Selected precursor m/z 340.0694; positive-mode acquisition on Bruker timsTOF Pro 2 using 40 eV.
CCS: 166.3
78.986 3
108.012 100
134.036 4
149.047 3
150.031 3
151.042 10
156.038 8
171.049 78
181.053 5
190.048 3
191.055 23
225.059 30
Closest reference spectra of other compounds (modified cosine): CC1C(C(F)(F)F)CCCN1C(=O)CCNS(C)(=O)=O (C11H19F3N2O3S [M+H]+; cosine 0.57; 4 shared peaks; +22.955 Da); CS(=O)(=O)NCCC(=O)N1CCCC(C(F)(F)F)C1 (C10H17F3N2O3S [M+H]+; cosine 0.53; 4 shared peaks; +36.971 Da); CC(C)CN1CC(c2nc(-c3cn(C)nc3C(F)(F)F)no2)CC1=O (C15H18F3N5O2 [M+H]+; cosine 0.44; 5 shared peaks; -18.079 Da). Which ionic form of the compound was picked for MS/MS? [M+H]+. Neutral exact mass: 339.0613. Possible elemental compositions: C10H12F3N5O3S (+2.4 ppm), C8H14F5N5S2 (+3.1 ppm), C21H7F2N3 (+3.9 ppm), C15H9N5O5 (+5.2 ppm), C14H23Cl2NS2 (-8.2 ppm); 101 CHNOPSFCl formulas within 10 ppm. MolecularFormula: C10H12F3N5O3S. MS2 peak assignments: 78.986 CH3O2S+. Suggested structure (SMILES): O=S(C)(=O)NCCc1nc(-c2cn(C)nc2C(F)(F)F)no1.
